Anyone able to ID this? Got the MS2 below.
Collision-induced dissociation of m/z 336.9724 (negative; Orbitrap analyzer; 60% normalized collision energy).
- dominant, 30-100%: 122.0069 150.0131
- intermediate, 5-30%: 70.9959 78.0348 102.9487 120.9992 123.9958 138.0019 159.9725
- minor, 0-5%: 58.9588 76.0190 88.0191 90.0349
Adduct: [M-H]-
Formula: C13H8Cl2N4OS
Groups: urea, benzene ring, aryl chloride
Smiles: O=C(Nc1ccc(Cl)c(Cl)c1)Nc1ccc2nnsc2c1
Name: BTdCPU
